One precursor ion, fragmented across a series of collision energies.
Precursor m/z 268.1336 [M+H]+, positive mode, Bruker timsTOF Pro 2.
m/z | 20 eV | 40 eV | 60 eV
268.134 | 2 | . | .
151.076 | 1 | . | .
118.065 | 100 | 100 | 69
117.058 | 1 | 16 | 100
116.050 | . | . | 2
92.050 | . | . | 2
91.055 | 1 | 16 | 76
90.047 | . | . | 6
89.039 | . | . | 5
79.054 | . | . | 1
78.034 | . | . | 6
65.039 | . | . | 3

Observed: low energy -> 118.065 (C8H8N+) base peak; high energy -> 117.058 (C8H7N+) base peak.
What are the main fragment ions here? 118.065 C8H8N+; 117.058 C8H7N+; 91.055 C7H7+. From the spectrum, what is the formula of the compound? C17H17NO2. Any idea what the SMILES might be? CCc1ccc(C(=O)OC2CCc3cccnc32)cc1.
